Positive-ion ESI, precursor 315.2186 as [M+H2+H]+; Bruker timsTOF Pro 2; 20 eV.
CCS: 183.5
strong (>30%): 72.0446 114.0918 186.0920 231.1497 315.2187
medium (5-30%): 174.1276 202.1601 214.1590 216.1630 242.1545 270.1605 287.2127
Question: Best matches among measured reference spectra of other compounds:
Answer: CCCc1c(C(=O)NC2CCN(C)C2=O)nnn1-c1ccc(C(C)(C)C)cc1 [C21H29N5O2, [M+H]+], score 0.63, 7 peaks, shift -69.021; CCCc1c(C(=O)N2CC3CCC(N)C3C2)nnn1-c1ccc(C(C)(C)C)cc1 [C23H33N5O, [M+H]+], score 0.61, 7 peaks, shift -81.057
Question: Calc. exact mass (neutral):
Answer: 312.1950
Question: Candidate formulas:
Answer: C18H24N4O (+2.1 ppm), C14H29FO6 (+2.7 ppm), C16H29N2O2P (-3.2 ppm); 20 CHNOPSFCl formulas within 10 ppm
Question: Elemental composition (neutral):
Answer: C18H24N4O
Question: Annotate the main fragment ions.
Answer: 270.1605 C16H20N3O+; 186.0920 C12H12NO+
Question: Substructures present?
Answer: amide; secondary amine; benzene ring; pyrazole
Question: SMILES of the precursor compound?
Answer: CCn1ncc2c1CCCC2NCc1ccc(C(=O)NC)cc1
